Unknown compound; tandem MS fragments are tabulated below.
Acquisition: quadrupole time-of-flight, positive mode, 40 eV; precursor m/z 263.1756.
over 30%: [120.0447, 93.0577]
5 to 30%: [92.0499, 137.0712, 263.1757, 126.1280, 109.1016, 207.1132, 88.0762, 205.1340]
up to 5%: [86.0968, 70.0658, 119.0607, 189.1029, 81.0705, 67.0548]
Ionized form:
[M+H]+
Uncharged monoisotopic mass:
262.1681
Precursor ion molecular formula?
C15H23N2O2+
Give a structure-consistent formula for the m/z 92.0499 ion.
C6H6N+
Loss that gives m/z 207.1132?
C4H8
Which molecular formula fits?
C15H22N2O2
Sum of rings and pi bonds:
6
Which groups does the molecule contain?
amide; pyridine
Predicted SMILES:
CC1(C)CC(NC(=O)Cc2cccnc2)C(C)(C)O1
Common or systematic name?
2-(pyridin-3-yl)-N-(2,2,5,5-tetramethyloxolan-3-yl)acetamide
